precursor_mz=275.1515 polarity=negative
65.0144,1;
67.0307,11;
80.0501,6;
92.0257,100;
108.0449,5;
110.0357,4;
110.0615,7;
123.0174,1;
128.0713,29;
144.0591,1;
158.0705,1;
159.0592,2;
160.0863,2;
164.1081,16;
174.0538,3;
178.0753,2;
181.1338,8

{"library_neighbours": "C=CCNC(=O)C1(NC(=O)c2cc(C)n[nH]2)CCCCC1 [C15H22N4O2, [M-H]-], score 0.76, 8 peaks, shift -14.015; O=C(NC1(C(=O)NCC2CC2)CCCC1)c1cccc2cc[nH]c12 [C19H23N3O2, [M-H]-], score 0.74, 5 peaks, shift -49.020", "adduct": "[M-H]-", "neutral_mass": "276.1586", "formula": "C14H20N4O2", "fragments": "181.1338 C10H17N2O-; 164.1081 C10H14NO-; 110.0615 C6H8NO-; 92.0257 C4H2N3-; 67.0307 C3H3N2-", "name": "N-{1-[(cyclopropylmethyl)carbamoyl]cyclopentyl}-1H-pyrazole-3-carboxamide", "smiles": "O=C(NC1(C(=O)NCC2CC2)CCCC1)c1cc[nH]n1", "instrument": "Bruker timsTOF Pro 2", "collision_energy": "60 eV", "ccs": "168.3"}
